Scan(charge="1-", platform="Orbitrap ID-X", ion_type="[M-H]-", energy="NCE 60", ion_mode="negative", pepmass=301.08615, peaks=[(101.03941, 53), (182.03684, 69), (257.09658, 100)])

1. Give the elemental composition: C20H14O3
2. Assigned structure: Cc1ccc(C(=O)c2coc3c2cc(O)c2ccccc23)cc1
